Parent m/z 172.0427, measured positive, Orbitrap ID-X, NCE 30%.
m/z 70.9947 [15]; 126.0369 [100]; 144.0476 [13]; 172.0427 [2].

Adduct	[M+H]+
Formula	C7H9NO2S
Fragments	144.0476 C6H10NOS+, 126.0369 C6H8NS+
Smiles	CCc1nc(CC(=O)O)cs1
